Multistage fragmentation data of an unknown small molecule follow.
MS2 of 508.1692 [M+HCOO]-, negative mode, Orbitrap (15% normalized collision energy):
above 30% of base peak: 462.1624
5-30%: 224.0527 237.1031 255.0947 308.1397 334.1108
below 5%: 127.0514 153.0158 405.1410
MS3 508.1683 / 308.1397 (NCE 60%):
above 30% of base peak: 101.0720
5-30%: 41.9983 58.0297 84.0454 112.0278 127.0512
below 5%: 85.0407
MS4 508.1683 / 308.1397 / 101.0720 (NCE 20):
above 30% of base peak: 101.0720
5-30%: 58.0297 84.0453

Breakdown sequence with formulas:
C27H24F2N3O5-, minus C9H6F2O3 gives C18H18N3O2-, minus C14H9NO gives C4H9N2O-
1. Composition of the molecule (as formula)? C26H23F2N3O3
2. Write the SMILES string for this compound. CC(NC(=O)Cc1cc(F)cc(F)c1)C(=O)NC1C(=O)N(C)c2ccccc2-c2ccccc21
